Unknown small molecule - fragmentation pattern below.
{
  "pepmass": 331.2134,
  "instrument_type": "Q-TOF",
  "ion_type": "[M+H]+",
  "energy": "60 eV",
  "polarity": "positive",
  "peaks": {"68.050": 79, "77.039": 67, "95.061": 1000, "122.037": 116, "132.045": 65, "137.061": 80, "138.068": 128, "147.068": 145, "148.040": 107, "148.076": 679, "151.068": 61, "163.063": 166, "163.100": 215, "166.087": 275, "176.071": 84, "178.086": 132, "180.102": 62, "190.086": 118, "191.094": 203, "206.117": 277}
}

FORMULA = C18H26N4O2
NAME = 1-(3,5-dimethoxyphenyl)-N-methyl-N-[(3-methyl-1H-pyrazol-4-yl)methyl]pyrrolidin-3-amine
SMILES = COc1cc(OC)cc(N2CCC(N(C)Cc3c[nH]nc3C)C2)c1
